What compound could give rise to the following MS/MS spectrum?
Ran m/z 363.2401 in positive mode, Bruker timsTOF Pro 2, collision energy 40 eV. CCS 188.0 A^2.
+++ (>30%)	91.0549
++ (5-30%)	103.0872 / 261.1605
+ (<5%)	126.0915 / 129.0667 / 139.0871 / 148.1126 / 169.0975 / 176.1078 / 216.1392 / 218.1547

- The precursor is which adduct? [M+H]+
- Formula: C19H30N4O3
- What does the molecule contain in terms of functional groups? amide; tertiary amine; urea; benzene ring; morpholine
- Any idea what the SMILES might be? N(CC(=O)NCC)C(=O)NC(CC)C1CN(Cc2ccccc2)CCO1
